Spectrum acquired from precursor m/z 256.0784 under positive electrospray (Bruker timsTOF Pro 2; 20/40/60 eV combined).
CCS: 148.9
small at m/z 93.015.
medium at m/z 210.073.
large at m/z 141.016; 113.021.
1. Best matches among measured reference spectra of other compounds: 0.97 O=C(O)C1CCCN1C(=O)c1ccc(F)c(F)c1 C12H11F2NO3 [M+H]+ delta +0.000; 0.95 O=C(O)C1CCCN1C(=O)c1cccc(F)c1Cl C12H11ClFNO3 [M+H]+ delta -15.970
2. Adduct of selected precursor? [M+H]+
3. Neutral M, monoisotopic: 255.0707
4. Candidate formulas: C12H11F2NO3 (+1.7 ppm), C8H10FN7S (+3.5 ppm), C15H10FNO2 (+6.1 ppm); 18 CHNOPSFCl formulas within 10 ppm
5. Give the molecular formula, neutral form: C12H11F2NO3
6. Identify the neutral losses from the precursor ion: CH2O2 (formic acid (or H2O + CO)) to 210.073
7. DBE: 7
8. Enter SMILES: O=C(O)C1CCCN1C(=O)c1cccc(F)c1F
